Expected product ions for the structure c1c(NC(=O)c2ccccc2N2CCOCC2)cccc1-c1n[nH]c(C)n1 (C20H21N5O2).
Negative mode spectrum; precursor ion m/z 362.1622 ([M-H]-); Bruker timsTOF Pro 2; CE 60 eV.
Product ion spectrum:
Tall:
173.082 [C9H9N4-], 199.062 [C10H7N4O-]
Medium:
92.049 [C6H6N-], 93.034, 106.064, 116.047, 116.052 [C8H6N-], 118.027, 118.066 [C8H8N-], 118.085, 128.050 [C9H6N-], 145.064 [C10H9O-], 156.055 [C9H6N3-], 199.099, 219.087, 255.076
Short:
91.055, 92.039, 146.059
